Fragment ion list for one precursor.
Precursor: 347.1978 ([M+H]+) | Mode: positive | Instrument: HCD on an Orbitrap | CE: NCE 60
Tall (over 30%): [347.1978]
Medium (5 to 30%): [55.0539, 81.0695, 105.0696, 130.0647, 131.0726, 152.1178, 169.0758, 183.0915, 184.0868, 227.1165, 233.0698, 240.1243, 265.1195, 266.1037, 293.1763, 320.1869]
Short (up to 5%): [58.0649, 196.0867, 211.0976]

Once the [M+H]+ adduct is accounted for, M = 347.1978 - 1.0073 = 346.1905 Da.
20 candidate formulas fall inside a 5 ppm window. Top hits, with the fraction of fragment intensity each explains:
C20H22N6 -0.2 ppm, 97%
C12H23F5N6 +0.3 ppm, 60%
C12H26N8O2S +1.7 ppm, 65%
C17H23FN6O -3.5 ppm, 85%
C19H26N2O4 +3.7 ppm, 55%
The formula C20H22N6 best accounts for the observed fragments, at -0.2 ppm and RDBE 13.
Fragments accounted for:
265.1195 C14H13N6+, loss of C6H10
233.0698 C13H7N5+, loss of C7H16N
105.0696 C8H9+, loss of C12H14N6
81.0695 C6H9+, loss of C14H14N6
55.0539 C4H7+, loss of C16H16N6
Observed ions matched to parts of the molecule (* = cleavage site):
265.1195 *c1nc2c3cnn(-c4cc(C)ccc4C)c3ncn2n1
105.0696 *c1cc(C)ccc1C
81.0695 *C1CCCCC1
This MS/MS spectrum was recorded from Cc1ccc(C)c(-n2ncc3c2ncn2nc(C4CCCCC4)nc32)c1, which has the formula C20H22N6.
